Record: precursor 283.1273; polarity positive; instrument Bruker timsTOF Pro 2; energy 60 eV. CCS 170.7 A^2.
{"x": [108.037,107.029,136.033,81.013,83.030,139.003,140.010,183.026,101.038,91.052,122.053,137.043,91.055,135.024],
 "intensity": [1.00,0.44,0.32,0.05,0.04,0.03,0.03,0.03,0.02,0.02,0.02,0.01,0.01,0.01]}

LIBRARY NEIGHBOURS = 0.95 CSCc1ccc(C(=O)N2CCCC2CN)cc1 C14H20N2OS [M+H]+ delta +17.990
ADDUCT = [M+H]+
FORMULA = C14H19FN2OS
SMILES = CSCc1cc(C(=O)N2CCCC(N)C2)ccc1F
NAME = 1-{4-fluoro-3-[(methylsulfanyl)methyl]benzoyl}piperidin-3-amine
